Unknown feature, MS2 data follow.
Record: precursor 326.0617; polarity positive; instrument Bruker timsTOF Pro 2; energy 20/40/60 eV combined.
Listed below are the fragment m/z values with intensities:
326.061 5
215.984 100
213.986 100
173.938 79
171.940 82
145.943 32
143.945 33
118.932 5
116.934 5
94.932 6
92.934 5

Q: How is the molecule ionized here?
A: [M+H]+
Q: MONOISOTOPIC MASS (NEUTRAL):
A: 325.0538
Q: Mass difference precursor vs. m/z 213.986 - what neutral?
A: C4H8N4
Q: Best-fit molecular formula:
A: C12H16BrN5O
Q: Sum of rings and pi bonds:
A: 7
Q: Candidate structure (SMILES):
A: CCc1n[nH]c(NC(=O)c2cc(Br)cn2C(C)C)n1
